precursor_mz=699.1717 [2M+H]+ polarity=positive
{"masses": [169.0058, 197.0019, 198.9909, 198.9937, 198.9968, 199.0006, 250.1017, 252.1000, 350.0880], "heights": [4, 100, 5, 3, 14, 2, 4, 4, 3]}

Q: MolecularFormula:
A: C16H16ClN3O4
Q: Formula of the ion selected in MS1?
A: C32H33Cl2N6O8+
Q: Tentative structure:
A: Cc1nc(C2CCCN2C(=O)c2cc(Cl)c3c(c2)OCCO3)no1
Q: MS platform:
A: Bruker timsTOF Pro 2
Q: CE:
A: 60 eV
Q: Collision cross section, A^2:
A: 249.8
